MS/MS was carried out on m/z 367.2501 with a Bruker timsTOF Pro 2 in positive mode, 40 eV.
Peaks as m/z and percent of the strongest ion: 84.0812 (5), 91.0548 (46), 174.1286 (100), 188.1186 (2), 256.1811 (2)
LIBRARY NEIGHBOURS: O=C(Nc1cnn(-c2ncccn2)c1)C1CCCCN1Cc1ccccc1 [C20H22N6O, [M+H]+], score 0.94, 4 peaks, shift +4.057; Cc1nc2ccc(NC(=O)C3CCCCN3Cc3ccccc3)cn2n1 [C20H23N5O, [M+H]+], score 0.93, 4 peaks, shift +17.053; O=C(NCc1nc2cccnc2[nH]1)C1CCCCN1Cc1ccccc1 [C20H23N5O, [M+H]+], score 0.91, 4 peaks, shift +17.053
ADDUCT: [M+H]+
NEUTRAL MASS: 366.2420
CANDIDATE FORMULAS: C22H30N4O (+2.4 ppm), C12H31FN10S (-2.6 ppm), C21H34O5 (+6.0 ppm), C16H35FN4O2S (-10.0 ppm); 27 CHNOPSFCl formulas within 10 ppm
FORMULA: C22H30N4O
FRAGMENTS: 174.1286 C12H16N+; 91.0548 C7H7+; 84.0812 C5H10N+
SMILES: Cc1c(NC(=O)C2CCCCN2Cc2ccccc2)cnn1C1CCCC1
NAME: 1-benzyl-N-(1-cyclopentyl-5-methyl-1H-pyrazol-4-yl)piperidine-2-carboxamide
